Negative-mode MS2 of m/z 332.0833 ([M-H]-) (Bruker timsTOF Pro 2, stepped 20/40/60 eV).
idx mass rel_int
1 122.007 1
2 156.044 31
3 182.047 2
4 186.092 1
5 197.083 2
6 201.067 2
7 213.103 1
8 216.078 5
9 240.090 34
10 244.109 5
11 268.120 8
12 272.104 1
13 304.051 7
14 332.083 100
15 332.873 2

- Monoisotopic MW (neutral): 333.0896
- Give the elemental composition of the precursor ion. C14H14N5O3S-
- For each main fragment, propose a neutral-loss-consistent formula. 304.051 C12H10N5O3S-; 268.120 C14H14N5O-; 240.090 C12H10N5O-
- What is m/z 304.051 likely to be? C12H10N5O3S-
- Which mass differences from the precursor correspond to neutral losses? C2H4 (ethylene) to 304.051; O2S (sulfur dioxide) to 268.120
- What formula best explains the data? C14H15N5O3S
- Double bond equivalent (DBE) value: 10
- What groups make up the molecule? amide, sulfonamide, benzene ring
- Top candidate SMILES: CC1(NC(=O)c2ccc3c(c2)S(=O)(=O)Nc2ncnn2-3)CCC1
